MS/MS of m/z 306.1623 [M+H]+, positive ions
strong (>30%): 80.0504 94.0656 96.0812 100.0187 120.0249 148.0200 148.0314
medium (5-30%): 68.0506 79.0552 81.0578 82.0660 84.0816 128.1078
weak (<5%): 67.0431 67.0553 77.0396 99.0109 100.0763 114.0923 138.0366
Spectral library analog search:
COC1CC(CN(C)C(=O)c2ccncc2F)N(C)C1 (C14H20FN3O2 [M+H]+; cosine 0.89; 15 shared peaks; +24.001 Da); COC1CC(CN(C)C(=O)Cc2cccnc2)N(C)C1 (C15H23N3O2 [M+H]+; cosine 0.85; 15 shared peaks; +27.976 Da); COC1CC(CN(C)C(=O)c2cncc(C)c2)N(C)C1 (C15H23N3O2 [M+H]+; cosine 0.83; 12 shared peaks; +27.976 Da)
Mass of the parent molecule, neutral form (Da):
305.1540
Formula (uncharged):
C16H20FN3O2
State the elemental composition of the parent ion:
C16H21FN3O2+
Product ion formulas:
148.0200 C8H3FNO+; 120.0249 C7H3FN+; 100.0187 C7H2N+; 96.0812 C6H10N+; 94.0656 C6H8N+
Predicted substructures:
amide, methoxy, tertiary amine, nitrile, benzene ring, pyrrolidine, aryl fluoride
Any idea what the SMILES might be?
C1C(OC)CC(CN(C)C(=O)c2ccc(F)c(C#N)c2)N1C
What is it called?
3-cyano-4-fluoro-N-{[(2S,4S)-4-methoxy-1-methylpyrrolidin-2-yl]methyl}-N-methylbenzamide
Instrument:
Bruker timsTOF Pro 2
CE:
60 eV
CCS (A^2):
172.2
